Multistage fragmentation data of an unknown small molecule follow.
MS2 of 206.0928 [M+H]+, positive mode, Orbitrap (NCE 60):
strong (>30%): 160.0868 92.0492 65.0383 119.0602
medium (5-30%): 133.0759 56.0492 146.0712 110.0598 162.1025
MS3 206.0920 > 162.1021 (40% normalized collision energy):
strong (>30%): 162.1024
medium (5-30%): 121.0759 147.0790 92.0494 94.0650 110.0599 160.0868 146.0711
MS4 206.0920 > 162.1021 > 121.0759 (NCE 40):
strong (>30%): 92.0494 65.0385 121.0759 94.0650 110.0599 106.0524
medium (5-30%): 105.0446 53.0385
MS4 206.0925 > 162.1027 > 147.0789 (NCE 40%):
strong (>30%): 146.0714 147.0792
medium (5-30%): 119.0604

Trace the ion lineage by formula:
C10H12N3O2+ -(CO2)-> C9H12N3+ -(C2H3N)-> C7H9N2+
C10H12N3O2+ -(CO2)-> C9H12N3+ -(CH3)-> C8H9N3+
What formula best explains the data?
C10H11N3O2
Connectivity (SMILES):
Cc1nc2c(cc1C(=O)O)c(C)nn2C
